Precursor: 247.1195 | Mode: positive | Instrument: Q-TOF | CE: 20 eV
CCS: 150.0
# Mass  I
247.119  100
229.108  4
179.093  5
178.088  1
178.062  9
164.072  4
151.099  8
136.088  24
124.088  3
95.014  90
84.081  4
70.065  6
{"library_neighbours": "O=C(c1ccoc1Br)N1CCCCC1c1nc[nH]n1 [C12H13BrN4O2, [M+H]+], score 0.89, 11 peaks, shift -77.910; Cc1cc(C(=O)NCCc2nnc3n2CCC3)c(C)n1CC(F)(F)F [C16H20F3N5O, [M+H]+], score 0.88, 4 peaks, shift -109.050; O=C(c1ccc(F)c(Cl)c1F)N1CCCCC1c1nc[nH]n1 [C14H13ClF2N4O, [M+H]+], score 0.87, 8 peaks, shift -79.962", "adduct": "[M+H]+", "neutral_mass": "246.1117", "formula": "C12H14N4O2", "fragments": "151.099 C7H11N4+; 136.088 C7H10N3+; 95.014 C5H3O2+", "rdbe": "8", "groups": "amide; piperidine; furan", "name": "1-(furan-3-carbonyl)-2-(1H-1,2,4-triazol-3-yl)piperidine", "smiles": "O=C(c1ccoc1)N1CCCCC1c1nc[nH]n1"}
